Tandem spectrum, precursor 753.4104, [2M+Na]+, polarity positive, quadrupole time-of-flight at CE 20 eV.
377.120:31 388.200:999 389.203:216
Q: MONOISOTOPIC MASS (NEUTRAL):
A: 365.2103
Q: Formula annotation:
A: C22H27N3O2
Q: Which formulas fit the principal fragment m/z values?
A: 388.200 C22H27N3NaO2+
